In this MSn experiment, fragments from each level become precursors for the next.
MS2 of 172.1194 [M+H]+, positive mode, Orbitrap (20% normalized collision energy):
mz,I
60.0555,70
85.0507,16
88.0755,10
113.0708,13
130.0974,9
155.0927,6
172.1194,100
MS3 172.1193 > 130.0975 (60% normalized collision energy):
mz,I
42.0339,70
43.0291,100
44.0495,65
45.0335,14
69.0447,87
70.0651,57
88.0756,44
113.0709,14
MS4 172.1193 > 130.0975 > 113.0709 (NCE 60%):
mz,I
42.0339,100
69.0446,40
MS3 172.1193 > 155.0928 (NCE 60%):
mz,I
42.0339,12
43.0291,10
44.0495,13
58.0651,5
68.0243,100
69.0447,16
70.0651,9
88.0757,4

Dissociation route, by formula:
C6H14N5O+ -(CH2N2)-> C5H12N3O+ -(H3N)-> C5H9N2O+
C6H14N5O+ -(H3N)-> C6H11N4O+
What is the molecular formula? C6H13N5O. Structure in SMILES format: N=C(N=C(N)N)N1CCOCC1. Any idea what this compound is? N-carbamimidoylmorpholine-4-carboximidamide.
